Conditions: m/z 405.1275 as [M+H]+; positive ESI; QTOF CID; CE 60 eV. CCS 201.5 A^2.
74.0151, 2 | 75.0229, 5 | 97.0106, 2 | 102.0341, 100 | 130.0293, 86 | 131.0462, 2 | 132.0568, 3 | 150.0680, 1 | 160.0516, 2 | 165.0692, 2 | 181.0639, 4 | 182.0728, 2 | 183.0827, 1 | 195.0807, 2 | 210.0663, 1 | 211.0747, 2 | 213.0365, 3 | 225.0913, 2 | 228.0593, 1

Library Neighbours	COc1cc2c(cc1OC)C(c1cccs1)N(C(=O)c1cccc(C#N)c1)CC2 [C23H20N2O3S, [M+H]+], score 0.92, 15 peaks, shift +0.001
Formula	C23H20N2O3S
Fragments	130.0293 C8H4NO+; 102.0341 C7H4N+; 75.0229 C6H3+
Smiles	COc1cc2c(cc1OC)C(c1cccs1)N(C(=O)c1ccc(C#N)cc1)CC2
